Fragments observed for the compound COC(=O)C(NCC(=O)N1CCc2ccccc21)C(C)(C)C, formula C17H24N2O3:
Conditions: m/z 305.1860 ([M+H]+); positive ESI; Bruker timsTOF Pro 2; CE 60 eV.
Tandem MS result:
S [over 30%]: 69.0703 98.0967 120.0812 132.0811
M [5 to 30%]: 73.0649 100.1126 103.0548 117.0577 118.0651 130.1227
